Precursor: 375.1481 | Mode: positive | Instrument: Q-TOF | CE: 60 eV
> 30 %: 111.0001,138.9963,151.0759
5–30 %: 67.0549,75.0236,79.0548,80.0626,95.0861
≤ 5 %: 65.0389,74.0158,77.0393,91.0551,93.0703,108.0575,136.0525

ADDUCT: [M+H]+
FORMULA: C20H23ClN2O3
GROUPS: amide; benzene ring; piperazine; furan; aryl chloride
SMILES: c1cc(Cl)cc(C(=O)N2CCN(C(=O)c3cc(CC)c(CC)o3)CC2)c1
